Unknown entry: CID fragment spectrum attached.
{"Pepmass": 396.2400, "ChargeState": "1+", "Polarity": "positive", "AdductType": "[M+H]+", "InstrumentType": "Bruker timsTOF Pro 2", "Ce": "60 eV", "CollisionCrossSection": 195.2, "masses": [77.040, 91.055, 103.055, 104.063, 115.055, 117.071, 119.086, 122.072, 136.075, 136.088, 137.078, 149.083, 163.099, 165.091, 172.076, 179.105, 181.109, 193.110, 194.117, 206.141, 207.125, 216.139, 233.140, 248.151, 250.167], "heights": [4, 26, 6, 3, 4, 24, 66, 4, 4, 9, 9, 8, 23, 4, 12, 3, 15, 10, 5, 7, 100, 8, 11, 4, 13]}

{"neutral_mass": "395.2321", "precursor_ion": "C22H30N5O2+", "fragments": "207.125 C10H15N4O+, 163.099 C8H11N4+, 119.086 C9H11+, 117.071 C9H9+, 91.055 C7H7+", "diagnostic_ions": "91.055 = benzyl/tropylium", "formula": "C22H29N5O2", "rdbe": "11", "groups": "amide, aniline nitrogen, benzene ring, piperazine, morpholine, pyrimidine", "smiles": "CCc1ccccc1CC(=O)N1CCN(c2cc(N3CCOCC3)ncn2)CC1", "name": "2-(2-ethylphenyl)-1-{4-[6-(morpholin-4-yl)pyrimidin-4-yl]piperazin-1-yl}ethan-1-one"}
